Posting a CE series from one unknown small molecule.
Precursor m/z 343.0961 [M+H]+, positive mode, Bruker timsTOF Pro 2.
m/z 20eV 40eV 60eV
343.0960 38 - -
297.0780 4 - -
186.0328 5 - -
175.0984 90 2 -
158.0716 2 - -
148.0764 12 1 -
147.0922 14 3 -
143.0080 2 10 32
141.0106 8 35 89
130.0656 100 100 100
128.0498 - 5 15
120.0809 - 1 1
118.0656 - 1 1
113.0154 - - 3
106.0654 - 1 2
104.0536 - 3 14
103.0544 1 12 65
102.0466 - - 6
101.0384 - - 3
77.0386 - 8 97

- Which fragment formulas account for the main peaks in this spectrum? 175.0984 C9H11N4+, 148.0764 C9H10NO+, 141.0106 C7H6ClO+, 130.0656 C9H8N+, 128.0498 C9H6N+, 77.0386 C6H5+
- What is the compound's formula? C17H15ClN4O2
- What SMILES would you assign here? O=C(Cc1ccc(O)cc1Cl)NCc1cn(-c2ccccc2)nn1
- Library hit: 2-(2-chloro-4-hydroxyphenyl)-N-[(1-phenyl-1H-1,2,3-triazol-4-yl)methyl]acetamide
